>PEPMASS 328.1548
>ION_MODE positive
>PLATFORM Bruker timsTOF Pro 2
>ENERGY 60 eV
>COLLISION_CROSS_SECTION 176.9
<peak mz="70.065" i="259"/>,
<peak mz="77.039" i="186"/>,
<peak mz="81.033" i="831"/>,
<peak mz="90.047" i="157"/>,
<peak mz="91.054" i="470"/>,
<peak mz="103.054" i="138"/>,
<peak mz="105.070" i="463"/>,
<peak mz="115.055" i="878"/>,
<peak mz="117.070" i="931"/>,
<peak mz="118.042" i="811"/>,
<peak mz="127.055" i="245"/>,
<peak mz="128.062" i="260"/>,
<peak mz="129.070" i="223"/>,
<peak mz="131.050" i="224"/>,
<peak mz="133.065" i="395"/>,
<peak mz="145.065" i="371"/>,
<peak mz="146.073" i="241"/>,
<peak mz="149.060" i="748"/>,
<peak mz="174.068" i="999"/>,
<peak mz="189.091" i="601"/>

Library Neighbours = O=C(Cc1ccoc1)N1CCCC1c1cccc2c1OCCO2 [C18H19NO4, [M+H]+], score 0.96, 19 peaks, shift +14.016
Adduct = [M+H]+
Formula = C19H21NO4
Fragments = 189.091 C12H13O2+, 174.068 C11H10O2+, 149.060 C9H9O2+, 118.042 C8H6O+, 117.070 C9H9+, 115.055 C9H7+, 91.054 C7H7+, 81.033 C5H5O+
Smiles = c1cc2c(cc1C1CCCN1C(=O)CCc1ccco1)OCCO2
